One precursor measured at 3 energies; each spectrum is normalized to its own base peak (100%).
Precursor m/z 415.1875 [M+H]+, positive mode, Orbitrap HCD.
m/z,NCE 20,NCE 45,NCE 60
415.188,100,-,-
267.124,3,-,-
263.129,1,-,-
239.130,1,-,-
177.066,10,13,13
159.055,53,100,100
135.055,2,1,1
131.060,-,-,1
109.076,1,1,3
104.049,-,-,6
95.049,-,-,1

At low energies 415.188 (C23H23N6O2+) dominates the spectrum; 159.055 (C9H7N2O+) does so at high energies.
Note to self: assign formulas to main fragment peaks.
177.066 C9H9N2O2+; 159.055 C9H7N2O+
Formula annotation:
C23H22N6O2
Any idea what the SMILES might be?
Cc1cc(NC(=O)c2nn(C)c3ccccc23)ccc1NC(=O)c1cnc2n1CCC2
